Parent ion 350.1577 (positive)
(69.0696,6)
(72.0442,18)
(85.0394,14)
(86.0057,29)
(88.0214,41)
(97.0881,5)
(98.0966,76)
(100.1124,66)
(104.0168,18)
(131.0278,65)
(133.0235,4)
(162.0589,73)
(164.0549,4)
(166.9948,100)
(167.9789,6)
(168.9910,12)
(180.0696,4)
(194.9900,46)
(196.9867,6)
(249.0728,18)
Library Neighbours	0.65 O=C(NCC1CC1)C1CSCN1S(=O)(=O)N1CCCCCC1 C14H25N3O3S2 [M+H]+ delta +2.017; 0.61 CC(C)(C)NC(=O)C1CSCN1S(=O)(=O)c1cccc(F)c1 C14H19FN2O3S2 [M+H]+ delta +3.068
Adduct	[M+H]+
Formula	C14H27N3O3S2
Precursor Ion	C14H28N3O3S2+
Name	N-tert-butyl-3-[(3-methylpiperidin-1-yl)sulfonyl]-1,3-thiazolidine-4-carboxamide
Smiles	CC1CCCN(S(=O)(=O)N2CSCC2C(=O)NC(C)(C)C)C1
Instrument	Bruker timsTOF Pro 2
Collision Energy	40 eV
Ccs	177.4
